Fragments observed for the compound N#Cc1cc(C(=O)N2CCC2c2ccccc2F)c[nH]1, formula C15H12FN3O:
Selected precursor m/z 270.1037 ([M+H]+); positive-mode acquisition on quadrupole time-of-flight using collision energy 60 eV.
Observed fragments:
(91.0299, 37)  (109.0454, 4)(C7H6F+)
(119.0249, 100)(C6H3N2O+)
